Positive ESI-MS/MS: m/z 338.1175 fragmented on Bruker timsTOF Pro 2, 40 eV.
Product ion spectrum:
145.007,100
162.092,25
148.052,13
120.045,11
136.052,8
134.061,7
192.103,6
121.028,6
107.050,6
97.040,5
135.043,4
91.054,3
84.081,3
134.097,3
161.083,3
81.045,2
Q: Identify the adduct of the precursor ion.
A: [M+H]+
Q: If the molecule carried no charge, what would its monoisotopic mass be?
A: 337.1096
Q: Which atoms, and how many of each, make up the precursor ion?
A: C15H20N3O4S+
Q: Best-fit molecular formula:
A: C15H19N3O4S
Q: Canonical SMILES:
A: CCN(CC1COc2ccccc2O1)S(=O)(=O)c1cnn(C)c1
